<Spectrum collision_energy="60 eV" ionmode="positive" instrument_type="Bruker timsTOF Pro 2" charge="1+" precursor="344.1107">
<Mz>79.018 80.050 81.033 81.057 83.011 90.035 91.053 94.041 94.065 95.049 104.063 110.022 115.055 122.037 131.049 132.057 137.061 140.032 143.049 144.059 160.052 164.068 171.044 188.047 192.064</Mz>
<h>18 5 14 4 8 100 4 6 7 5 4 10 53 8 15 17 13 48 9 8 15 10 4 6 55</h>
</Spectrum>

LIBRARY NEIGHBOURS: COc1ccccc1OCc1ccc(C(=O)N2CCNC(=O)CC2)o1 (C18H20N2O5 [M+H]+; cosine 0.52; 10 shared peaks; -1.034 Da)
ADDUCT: [M+H]+
FORMULA: C16H16F3NO4
FRAGMENTS: 192.064 C8H9F3NO+; 140.032 C4H5F3NO+; 79.018 C5H3O+
SMILES: COc1ccccc1OCc1ccc(C(=O)N(C)CC(F)(F)F)o1
